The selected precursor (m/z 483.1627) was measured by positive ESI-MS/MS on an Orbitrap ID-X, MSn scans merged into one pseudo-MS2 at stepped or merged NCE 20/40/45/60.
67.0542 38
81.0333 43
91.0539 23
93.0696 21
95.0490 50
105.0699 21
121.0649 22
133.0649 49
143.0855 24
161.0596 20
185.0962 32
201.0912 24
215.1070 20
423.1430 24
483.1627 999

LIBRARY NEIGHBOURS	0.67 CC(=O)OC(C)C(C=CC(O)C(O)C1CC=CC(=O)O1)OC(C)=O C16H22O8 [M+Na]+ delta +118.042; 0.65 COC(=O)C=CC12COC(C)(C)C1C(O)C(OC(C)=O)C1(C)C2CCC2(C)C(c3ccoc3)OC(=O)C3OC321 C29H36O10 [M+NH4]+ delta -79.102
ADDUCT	[M+Na]+
NEUTRAL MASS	460.1733
FORMULA	C24H28O9
PRECURSOR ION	C24H28NaO9+
CLASS	Prenol lipids / Terpene lactones
NP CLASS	Terpenoids / Diterpenoids / Colensane and Clerodane diterpenoids
SMILES	CC(=O)OCC12C(=O)CC(C)C3(CC(c4ccoc4)OC3=O)C1CCC(OC(C)=O)C21CO1
NAME	Teucryeminone
REPORTED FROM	Teucrium yemense, Teucrium brevifolium
